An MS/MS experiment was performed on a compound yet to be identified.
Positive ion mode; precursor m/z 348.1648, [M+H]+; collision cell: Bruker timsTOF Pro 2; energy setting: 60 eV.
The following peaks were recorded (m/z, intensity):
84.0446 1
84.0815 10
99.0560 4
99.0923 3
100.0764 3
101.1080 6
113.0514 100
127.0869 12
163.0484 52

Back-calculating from [M+H]+, 348.1648 - 1.0073 yields a neutral mass of 347.1575 Da.
Formula: C14H20F3N5O2, +1.8 ppm, RDBE 6 (one of 51 candidates at 10 ppm).
What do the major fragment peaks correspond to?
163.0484 C6H6F3N2+, loss of C8H15N3O2
127.0869 C6H11N2O+, loss of C8H10F3N3O
101.1080 C5H13N2+, loss of C9H8F3N3O2
99.0560 C4H7N2O+, loss of C10H14F3N3O
84.0815 C5H10N+, loss of C9H11F3N4O2
Substructures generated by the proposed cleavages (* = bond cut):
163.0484 *C(c1cnn(C)c1)C(F)(F)F
101.1080 *N1CCCN(*)CC1
Identified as CC(=O)N1CCCN(C(=O)NC(c2cnn(C)c2)C(F)(F)F)CC1 (molecular formula C14H20F3N5O2).
